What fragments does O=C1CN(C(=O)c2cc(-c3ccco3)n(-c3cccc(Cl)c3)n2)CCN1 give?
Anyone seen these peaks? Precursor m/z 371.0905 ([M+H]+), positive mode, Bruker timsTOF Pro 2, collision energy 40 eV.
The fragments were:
strong (>30%): 271.0275 [C14H8ClN2O2+]
medium (5-30%): 179.0606 [C12H7N2+] 180.0683 [C12H8N2+] 208.0634 270.0433 [C14H9ClN3O+] 314.0697 [C16H13ClN3O2+]
